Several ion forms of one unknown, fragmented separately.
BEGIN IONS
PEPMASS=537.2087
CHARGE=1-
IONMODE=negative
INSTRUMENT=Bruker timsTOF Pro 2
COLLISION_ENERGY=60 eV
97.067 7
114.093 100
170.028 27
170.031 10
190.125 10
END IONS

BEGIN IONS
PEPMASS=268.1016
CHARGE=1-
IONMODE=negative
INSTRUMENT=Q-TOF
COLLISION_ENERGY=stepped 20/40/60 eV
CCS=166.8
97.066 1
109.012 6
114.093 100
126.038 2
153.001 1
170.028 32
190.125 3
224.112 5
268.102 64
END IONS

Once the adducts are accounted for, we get 269.1080 from 537.2087 as [2M-H]-; 269.1089 from 268.1016 as [M-H]-.
1. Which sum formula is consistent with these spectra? C13H19NO3S
2. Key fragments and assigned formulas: from the [2M-H]- precursor, 170.028 C7H8NO2S-; 114.093 C6H12NO-; 97.067 C6H9O-
3. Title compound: 3-(3,3-dimethylbutanamido)-3-(thiophen-2-yl)propanoic acid
4. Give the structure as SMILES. CC(C)(C)CC(=O)NC(CC(=O)O)c1cccs1
